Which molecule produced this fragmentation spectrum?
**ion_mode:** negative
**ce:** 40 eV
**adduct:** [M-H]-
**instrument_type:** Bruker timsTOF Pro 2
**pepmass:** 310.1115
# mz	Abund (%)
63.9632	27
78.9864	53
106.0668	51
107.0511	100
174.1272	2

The [M-H]- assignment implies a neutral mass of 310.1115 + 1.0073 = 311.1188 Da.
Accurate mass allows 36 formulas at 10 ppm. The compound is C15H21NO4S (-1.1 ppm, 6 rings plus double bonds).
Sub-formulas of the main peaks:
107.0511 C7H7O-, loss of C8H13NO3S
106.0668 C7H8N-, loss of C8H12O4S
78.9864 CH3O2S-, loss of C14H17NO2
63.9632 O2S-, loss of C15H20NO2
Candidate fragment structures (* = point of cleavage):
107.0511 *Oc1cccc(C)c1
Formula C15H21NO4S - structure Cc1cccc(OC(C)C(=O)NC2(C)CCS(=O)(=O)C2)c1.
